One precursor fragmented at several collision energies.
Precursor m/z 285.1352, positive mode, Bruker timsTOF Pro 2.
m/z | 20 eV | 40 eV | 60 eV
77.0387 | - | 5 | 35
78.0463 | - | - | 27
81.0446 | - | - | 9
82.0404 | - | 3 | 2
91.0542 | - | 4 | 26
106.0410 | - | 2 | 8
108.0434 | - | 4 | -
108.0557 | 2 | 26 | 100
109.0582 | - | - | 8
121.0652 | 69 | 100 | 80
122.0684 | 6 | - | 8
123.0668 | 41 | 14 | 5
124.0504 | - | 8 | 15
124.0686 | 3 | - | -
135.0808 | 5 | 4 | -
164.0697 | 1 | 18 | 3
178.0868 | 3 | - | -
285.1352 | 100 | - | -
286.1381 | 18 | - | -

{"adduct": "[M+H]+", "fragments": "123.0668 C5H7N4+; 121.0652 C8H9O+; 91.0542 C7H7+; 78.0463 C6H6+; 77.0387 C6H5+", "formula": "C15H16N4O2", "smiles": "c1(OC)ccc(CCc2nc(-c3cnn(C)c3)no2)cc1"}
